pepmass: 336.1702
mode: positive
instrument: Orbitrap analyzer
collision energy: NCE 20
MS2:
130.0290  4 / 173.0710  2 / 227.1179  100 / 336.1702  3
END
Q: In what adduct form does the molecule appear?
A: [M+H]+
Q: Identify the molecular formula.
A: C20H21N3O2
Q: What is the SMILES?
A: Cc1cccc(OCC2CCCN(C(=O)c3cccc(C#N)c3)C2)n1
